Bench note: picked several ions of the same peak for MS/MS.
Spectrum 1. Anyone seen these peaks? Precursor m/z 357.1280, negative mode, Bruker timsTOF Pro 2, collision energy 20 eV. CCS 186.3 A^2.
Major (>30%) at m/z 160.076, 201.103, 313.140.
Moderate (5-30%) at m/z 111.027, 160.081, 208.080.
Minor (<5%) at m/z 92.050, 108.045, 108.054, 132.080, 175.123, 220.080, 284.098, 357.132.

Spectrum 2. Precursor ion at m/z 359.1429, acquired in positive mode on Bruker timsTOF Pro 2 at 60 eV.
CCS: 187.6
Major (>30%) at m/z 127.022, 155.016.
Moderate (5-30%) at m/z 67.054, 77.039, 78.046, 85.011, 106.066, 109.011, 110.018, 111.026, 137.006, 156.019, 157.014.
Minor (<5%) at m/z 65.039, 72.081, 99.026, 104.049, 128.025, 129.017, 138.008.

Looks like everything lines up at 358.1353 from 357.1280 as [M-H]-; 358.1356 from 359.1429 as [M+H]+ neutral.
1. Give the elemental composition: C19H22N2O3S
2. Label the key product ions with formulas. from the [M-H]- precursor, 313.140 C18H21N2OS-, 208.080 C11H14NOS-, 201.103 C12H13N2O-, 160.076 C10H10NO-, 111.027 C6H7S-
3. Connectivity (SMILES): CCN(Cc1cc(C(=O)O)sc1C)C1CCN(c2ccccc2)C1=O
4. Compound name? 4-{[ethyl(2-oxo-1-phenylpyrrolidin-3-yl)amino]methyl}-5-methylthiophene-2-carboxylic acid
